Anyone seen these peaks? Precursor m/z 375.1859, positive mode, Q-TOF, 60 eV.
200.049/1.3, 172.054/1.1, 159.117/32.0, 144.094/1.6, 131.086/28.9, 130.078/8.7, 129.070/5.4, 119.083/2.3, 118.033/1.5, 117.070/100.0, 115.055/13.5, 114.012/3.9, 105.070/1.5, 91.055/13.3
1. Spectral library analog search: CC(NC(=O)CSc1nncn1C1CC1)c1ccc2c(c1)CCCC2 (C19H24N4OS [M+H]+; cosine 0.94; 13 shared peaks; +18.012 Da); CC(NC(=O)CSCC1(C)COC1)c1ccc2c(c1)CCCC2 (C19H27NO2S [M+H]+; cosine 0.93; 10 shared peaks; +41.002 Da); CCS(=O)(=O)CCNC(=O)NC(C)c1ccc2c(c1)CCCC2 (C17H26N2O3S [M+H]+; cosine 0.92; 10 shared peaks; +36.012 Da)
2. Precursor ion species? [M+H]+
3. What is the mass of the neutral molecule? 374.1776
4. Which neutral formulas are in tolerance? C14H21F3N8O (-1.1 ppm), C13H25F3N4O5 (+2.5 ppm), C19H26N4O2S (+2.6 ppm), C18H31Cl2F3 (+8.4 ppm); 77 CHNOPSFCl formulas within 10 ppm
5. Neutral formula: C19H26N4O2S
6. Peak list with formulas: 159.117 C12H15+, 131.086 C10H11+, 117.070 C9H9+
7. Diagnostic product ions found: 91.055 = benzyl/tropylium
8. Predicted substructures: amide; methoxy; thioether; benzene ring
9. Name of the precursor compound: 2-{[4-(2-methoxyethyl)-4H-1,2,4-triazol-3-yl]sulfanyl}-N-[1-(5,6,7,8-tetrahydronaphthalen-2-yl)ethyl]acetamide
10. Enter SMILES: CC(NC(=O)CSc1nncn1CCOC)c1ccc2c(c1)CCCC2
